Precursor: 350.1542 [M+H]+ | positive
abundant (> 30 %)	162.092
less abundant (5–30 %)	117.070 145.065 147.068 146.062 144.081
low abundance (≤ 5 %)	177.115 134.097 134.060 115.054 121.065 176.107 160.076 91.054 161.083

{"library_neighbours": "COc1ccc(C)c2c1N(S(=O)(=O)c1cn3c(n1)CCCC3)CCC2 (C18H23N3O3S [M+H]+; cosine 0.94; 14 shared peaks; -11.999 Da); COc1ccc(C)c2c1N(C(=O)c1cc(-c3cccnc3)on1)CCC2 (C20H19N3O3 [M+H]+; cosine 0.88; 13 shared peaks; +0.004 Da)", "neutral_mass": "349.1460", "formula": "C17H23N3O3S", "precursor_ion": "C17H24N3O3S+", "fragments": "177.115 C11H15NO+, 162.092 C10H12NO+, 147.068 C9H9NO+, 146.062 C9H8NO+, 145.065 C10H9O+, 144.081 C10H10N+, 134.097 C9H12N+, 117.070 C9H9+", "groups": "methoxy, aniline nitrogen, sulfonamide, benzene ring, imidazole", "smiles": "S(=O)(=O)(c1cn(C(C)C)cn1)N1CCCc2c(C)ccc(OC)c21", "instrument": "Bruker timsTOF Pro 2", "collision_energy": "60 eV", "ccs": "187.5"}
